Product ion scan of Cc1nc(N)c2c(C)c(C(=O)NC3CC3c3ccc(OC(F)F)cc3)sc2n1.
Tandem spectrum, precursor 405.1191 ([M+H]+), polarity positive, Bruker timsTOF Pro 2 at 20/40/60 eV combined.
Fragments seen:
MID-SIZE PEAKS (5-30%): 178.044,165.012
BIG PEAKS (above 30% of base peak): 405.120 [C19H19F2N4O2S+],206.039,137.017
Collision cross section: 177.5
